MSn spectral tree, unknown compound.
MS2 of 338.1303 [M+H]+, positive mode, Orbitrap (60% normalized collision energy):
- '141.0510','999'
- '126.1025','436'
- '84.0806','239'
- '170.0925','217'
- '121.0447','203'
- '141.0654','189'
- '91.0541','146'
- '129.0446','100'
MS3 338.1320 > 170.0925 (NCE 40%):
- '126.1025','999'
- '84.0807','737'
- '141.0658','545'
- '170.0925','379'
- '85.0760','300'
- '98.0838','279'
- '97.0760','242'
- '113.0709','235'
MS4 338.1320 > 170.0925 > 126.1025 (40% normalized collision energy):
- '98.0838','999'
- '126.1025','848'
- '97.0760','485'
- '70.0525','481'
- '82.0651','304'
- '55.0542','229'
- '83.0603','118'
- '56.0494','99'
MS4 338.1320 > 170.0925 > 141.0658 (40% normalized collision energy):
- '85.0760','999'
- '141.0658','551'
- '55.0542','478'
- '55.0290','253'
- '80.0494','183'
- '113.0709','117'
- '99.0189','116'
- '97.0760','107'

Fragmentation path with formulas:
C16H18F2N3O3+ -(C9H6F2O)-> C7H12N3O2+ -(CO2)-> C6H12N3+
C16H18F2N3O3+ -(C9H6F2O)-> C7H12N3O2+ -(CH3N)-> C6H9N2O2+
Which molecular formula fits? C16H17F2N3O3. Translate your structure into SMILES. O=C(CCc1cccc(F)c1F)N1CCCC(c2n[nH]c(=O)o2)C1.
